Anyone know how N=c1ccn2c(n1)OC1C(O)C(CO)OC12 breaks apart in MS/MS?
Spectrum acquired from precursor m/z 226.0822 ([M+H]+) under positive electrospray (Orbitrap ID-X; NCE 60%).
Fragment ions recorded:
69.0446 | 32; 80.0494 | 91; 94.0287 | 24; 94.0399 | 27; 95.0239 | 28; 107.0603 | 71; 108.0443 | 24; 112.0505 | 48; 135.0553 | 100; 149.0583 | 24; 162.0662 | 32; 178.0612 | 37
